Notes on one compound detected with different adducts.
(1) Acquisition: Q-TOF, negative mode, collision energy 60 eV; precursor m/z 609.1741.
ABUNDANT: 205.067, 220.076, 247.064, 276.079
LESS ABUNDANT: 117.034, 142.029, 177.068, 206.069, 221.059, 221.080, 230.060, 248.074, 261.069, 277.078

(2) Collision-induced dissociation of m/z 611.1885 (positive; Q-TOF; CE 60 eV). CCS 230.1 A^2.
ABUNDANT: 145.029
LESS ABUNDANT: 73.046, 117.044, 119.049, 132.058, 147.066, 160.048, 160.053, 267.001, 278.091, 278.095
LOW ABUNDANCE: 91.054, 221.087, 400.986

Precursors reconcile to 305.0907 from 609.1741 as [2M-H]-, 305.0906 from 611.1885 as [2M+H]+.
Q: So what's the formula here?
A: C16H11N5O2
Q: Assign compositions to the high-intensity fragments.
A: from the [2M+H]+ precursor, 147.066 C7H7N4+; 145.029 C9H5O2+; 119.049 C8H7O+; 91.054 C7H7+
Q: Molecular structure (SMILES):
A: c1ccc2cc(C(=O)Nc3cccc(-c4nn[nH]n4)c3)oc2c1
